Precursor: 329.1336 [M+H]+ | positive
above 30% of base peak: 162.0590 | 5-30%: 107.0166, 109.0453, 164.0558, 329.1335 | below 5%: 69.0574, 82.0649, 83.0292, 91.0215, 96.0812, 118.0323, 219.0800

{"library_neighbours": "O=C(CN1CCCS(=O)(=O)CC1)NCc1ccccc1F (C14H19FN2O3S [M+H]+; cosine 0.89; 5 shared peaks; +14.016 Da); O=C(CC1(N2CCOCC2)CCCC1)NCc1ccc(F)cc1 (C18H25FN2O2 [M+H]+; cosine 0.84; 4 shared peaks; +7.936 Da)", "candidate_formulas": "C15H21FN2O3S (+1.9 ppm), C16H14F2N6 (+4.6 ppm), C11H21FN2O8 (-5.7 ppm); 59 CHNOPSFCl formulas within 10 ppm", "formula": "C15H21FN2O3S", "rdbe": "6", "smiles": "CN(Cc1ccc(F)cc1)C(=O)CN1CCCS(=O)(=O)CC1", "instrument": "Bruker timsTOF Pro 2", "collision_energy": "20/40/60 eV combined", "ccs": "177.3"}
